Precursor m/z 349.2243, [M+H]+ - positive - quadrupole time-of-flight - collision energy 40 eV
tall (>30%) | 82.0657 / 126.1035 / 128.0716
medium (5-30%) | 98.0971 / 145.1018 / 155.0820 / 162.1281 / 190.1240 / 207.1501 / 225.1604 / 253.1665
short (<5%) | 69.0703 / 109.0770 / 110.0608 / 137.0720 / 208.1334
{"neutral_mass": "348.2161", "precursor_ion": "C18H29N4O3+", "fragments": "253.1665 C12H21N4O2+; 128.0716 C6H10NO2+; 126.1035 C6H12N3+; 98.0971 C6H12N+; 82.0657 C5H8N+", "formula": "C18H28N4O3", "rdbe": "7", "groups": "carboxylic acid, amide", "smiles": "C1CCCC1C(=O)NC1CC(C(=O)O)CC1n1cc(C(C)(C)C)nn1"}
